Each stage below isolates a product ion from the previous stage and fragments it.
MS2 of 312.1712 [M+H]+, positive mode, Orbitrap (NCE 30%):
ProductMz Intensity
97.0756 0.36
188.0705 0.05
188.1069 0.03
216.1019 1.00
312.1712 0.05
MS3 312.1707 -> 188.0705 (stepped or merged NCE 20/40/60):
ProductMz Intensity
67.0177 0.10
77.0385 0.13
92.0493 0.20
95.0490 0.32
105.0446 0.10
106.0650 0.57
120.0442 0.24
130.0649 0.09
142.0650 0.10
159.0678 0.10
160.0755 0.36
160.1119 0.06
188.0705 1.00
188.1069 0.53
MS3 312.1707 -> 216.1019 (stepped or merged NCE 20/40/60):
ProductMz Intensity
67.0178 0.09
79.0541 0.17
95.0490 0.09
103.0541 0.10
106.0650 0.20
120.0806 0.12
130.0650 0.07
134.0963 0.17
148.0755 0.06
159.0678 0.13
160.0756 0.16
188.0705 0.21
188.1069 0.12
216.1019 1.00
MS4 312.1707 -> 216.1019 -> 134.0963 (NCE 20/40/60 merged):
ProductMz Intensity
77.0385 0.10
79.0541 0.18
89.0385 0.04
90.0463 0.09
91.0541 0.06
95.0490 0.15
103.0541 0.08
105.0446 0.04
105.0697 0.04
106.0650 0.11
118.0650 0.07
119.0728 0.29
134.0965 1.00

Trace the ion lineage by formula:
C18H22N3O2+ -(C7H12N2)-> C11H10NO2+
C18H22N3O2+ -(C5H8N2)-> C13H14NO2+ -(C4H2O2)-> C9H12N+
What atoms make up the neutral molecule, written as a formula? C18H21N3O2. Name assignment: 3-[(3,5-dimethylpyrazol-1-yl)methyl]-1-(4-ethylphenyl)pyrrolidine-2,5-dione. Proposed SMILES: CCc1ccc(N2C(=O)CC(Cn3nc(C)cc3C)C2=O)cc1.
